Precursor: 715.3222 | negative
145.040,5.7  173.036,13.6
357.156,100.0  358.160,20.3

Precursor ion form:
[2M-H]-
Monoisotopic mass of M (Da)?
358.1641
Formula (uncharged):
C18H22N4O4
Fragment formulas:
357.156 C18H21N4O4-; 173.036 C9H5N2O2-; 145.040 C8H5N2O-
Q: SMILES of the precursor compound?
CNC(=O)C12CCOCC1CN(C(=O)Cn1c(=O)[nH]c3ccccc31)C2
Instrument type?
Bruker timsTOF Pro 2
Energy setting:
stepped 20/40/60 eV
CCS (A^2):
249.8
